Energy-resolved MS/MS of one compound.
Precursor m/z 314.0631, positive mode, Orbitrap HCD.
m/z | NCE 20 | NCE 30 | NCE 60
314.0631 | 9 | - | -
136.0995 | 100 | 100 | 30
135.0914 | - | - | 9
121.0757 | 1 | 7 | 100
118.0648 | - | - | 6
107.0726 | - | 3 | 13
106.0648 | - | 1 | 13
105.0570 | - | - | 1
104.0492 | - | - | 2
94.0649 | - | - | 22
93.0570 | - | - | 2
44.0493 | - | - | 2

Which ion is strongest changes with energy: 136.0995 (C8H12N2+) at the low end, 121.0757 (C7H9N2+) at the high end.
ADDUCT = [M+H]+
FRAGMENTS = 136.0995 C8H12N2+, 121.0757 C7H9N2+, 107.0726 C7H9N+, 106.0648 C7H8N+, 94.0649 C6H8N+
FORMULA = C12H15N3O3S2
SMILES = COc1cc(S(=O)(=O)Nc2ccccc2N(C)C)sn1
